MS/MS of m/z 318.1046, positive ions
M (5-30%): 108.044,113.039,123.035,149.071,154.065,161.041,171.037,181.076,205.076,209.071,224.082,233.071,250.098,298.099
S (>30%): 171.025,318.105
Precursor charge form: [M+H]+
Possible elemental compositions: C16H13F2N3O2 (-0.8 ppm), C8H15ClF3N7O (-1.7 ppm), C11H16F5N3S (-3.7 ppm); 31 CHNOPSFCl formulas within 5 ppm
Which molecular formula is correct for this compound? C16H13F2N3O2
Structure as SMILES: Cc1[nH]nc2cc(NC(=O)c3cccc(OC(F)F)c3)ccc12
Instrument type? Orbitrap ID-X
CE: NCE 20/30/45/60 merged
